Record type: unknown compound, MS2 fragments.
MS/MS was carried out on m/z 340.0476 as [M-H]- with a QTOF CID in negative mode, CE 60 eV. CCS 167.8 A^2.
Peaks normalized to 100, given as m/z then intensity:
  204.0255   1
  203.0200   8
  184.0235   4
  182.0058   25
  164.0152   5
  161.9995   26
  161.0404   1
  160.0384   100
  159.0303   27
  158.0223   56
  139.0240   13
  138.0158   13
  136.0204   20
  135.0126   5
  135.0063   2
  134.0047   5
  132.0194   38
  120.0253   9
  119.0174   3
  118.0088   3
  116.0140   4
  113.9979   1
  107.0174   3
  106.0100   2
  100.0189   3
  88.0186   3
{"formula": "C12H14F3NO5S", "smiles": "COC(C)CS(=O)(=O)Nc1ccc(C(=O)O)c(C(F)(F)F)c1"}
